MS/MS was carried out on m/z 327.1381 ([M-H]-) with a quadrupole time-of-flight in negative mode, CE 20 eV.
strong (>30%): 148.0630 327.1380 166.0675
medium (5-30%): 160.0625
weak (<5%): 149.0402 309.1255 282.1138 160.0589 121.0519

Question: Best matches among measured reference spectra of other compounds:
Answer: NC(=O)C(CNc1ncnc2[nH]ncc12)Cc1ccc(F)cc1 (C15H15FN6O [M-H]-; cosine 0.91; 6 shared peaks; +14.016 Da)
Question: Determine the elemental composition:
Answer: C16H17FN6O
Question: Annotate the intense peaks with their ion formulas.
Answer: 166.0675 C9H9FNO-, 160.0625 C7H6N5-, 148.0630 C6H6N5-
Question: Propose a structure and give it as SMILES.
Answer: Cn1ncc2c(NCC(Cc3ccc(F)cc3)C(N)=O)ncnc21
